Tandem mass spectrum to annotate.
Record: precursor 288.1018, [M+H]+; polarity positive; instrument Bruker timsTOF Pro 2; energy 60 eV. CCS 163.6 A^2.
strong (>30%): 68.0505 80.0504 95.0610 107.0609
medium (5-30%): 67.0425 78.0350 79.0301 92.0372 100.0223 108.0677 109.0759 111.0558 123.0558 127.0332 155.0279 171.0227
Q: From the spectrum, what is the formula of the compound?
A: C11H17N3O4S
Q: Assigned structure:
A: C(=O)(O)C(NS(=O)(=O)c1cnc2n1CCC2)C(C)C
